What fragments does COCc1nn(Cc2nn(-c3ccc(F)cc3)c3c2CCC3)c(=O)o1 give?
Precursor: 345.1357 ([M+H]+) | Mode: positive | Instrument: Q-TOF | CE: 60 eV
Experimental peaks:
135.048 100
174.072 82
95.029 73 C6H4F+
148.056 58
215.098 52 C13H12FN2+
186.068 38
122.040 37
200.076 37 C12H9FN2+
CCS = 183.0
